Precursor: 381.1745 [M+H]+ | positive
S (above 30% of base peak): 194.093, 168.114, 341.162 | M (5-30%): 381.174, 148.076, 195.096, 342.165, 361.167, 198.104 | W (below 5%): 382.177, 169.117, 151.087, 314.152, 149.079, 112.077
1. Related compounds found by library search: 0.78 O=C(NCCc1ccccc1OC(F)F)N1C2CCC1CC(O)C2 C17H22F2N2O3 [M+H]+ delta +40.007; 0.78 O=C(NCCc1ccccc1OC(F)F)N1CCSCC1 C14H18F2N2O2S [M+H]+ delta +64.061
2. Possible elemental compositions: C18H22F2N4O3 (+3.2 ppm), C18H22F6N2 (-3.9 ppm), C14H28ClF3N2O4 (-4.6 ppm); 87 CHNOPSFCl formulas within 10 ppm
3. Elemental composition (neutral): C18H22F2N4O3
4. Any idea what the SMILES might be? Cc1noc(C2CCN(C(=O)NCCc3ccccc3OC(F)F)CC2)n1
5. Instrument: Bruker timsTOF Pro 2
6. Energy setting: 20 eV
7. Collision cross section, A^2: 181.6
